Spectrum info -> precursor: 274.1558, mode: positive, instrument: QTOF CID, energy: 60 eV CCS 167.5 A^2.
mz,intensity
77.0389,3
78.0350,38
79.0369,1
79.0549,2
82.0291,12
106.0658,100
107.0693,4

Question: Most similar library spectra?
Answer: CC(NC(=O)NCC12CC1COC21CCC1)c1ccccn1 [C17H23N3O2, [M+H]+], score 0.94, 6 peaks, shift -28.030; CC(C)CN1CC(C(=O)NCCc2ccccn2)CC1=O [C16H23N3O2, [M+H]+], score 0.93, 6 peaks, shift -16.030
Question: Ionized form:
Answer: [M+H]+
Question: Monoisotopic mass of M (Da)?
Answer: 273.1477
Question: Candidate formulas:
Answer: C15H19N3O2 (+2.9 ppm), C13H24NO3P (-3.1 ppm), C12H23ClF3N (+5.2 ppm); 13 CHNOPSFCl formulas within 10 ppm
Question: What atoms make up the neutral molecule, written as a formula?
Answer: C15H19N3O2
Question: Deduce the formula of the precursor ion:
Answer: C15H20N3O2+
Question: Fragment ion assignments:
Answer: 106.0658 C7H8N+, 82.0291 C4H4NO+, 78.0350 C5H4N+
Question: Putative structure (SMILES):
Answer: Cc1noc(C(C)C)c1C(=O)NCCc1ccccn1
